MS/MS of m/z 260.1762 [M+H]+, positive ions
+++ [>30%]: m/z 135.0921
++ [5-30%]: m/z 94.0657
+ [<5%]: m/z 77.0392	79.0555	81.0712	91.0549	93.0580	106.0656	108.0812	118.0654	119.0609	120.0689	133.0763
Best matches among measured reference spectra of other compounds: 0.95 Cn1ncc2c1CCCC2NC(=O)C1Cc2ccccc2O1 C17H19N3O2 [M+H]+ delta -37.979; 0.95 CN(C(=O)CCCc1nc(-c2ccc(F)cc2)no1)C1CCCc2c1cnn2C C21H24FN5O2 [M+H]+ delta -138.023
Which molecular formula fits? C15H21N3O
Write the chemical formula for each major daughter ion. 135.0921 C8H11N2+; 120.0689 C7H8N2+; 108.0812 C7H10N+; 94.0657 C6H8N+
Single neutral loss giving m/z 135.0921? C7H11NO
SMILES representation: Cn1ncc2c1CCCC2NC(=O)C1CC=CCC1
Instrument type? Bruker timsTOF Pro 2
Which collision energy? 40 eV
CCS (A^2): 166.5
